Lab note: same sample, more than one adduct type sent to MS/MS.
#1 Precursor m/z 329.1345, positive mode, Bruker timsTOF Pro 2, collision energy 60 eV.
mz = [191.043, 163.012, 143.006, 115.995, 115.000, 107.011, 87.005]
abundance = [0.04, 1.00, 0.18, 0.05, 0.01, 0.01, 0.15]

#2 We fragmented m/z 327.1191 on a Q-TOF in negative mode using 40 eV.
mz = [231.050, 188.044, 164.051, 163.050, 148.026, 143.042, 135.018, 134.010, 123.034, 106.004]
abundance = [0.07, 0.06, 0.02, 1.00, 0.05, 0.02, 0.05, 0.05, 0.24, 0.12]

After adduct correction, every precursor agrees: 328.1272 from 329.1345 as [M+H]+; 328.1264 from 327.1191 as [M-H]-.
Empirical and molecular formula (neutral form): C13H15F3N6O
Which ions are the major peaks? from the [M+H]+ precursor, 191.043 C7H6F3N2O+, 163.012 C5H2F3N2O+, 143.006 C5HF2N2O+
Structure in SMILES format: CCn1cc(C(=O)Nc2nnc(C)n2C2CC2)c(C(F)(F)F)n1
